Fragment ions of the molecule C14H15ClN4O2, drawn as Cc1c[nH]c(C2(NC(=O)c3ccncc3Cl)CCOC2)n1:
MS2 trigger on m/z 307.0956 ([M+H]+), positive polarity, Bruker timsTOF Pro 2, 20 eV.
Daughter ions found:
HIGH [over 30%]: 151.0873 [C8H11N2O+], 307.0962 [C14H16ClN4O2+]
MID [5 to 30%]: 123.0920 [C7H11N2+], 123.0556 [C6H7N2O+]
